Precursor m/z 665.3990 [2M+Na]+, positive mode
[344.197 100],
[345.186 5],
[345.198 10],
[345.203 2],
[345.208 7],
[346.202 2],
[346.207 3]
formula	C17H27N3O3
instrument	Bruker timsTOF Pro 2
collision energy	20/40/60 eV combined
